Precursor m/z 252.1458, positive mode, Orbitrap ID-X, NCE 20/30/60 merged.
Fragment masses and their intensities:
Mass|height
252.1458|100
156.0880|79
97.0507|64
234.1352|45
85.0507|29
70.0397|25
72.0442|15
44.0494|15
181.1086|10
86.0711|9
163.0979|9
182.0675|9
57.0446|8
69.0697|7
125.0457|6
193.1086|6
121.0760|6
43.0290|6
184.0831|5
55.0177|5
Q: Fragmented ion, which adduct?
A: [M+H]+
Q: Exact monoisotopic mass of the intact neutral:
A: 251.1382
Q: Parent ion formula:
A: C11H18N5O2+
Q: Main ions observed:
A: 234.1352 C11H16N5O+; 156.0880 C5H10N5O+; 97.0507 C3H5N4+
Q: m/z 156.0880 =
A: C5H10N5O+
Q: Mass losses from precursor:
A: H2O (water) to 234.1352
Q: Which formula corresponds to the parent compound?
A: C11H17N5O2
Q: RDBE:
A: 6
Q: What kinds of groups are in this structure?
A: amide
Q: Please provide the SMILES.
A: CNC(=O)Cn1cnc(NC(=O)CCC2CC2)n1
